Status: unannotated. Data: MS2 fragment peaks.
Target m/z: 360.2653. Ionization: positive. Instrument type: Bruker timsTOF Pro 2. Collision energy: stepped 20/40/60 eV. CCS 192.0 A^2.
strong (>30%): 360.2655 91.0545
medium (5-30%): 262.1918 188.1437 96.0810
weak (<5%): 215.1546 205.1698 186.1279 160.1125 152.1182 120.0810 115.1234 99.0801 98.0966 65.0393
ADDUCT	[M+H]+
FRAGMENTS	262.1918 C15H24N3O+, 205.1698 C13H21N2+, 188.1437 C13H18N+, 96.0810 C6H10N+, 91.0545 C7H7+
DIAGNOSTIC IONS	91.0545 = benzyl/tropylium
FORMULA	C21H33N3O2
SMILES	CC(NC(=O)CNC(=O)CC(C)(C)C)C1CCN(Cc2ccccc2)C1
NAME	N-({[1-(1-benzylpyrrolidin-3-yl)ethyl]carbamoyl}methyl)-3,3-dimethylbutanamide
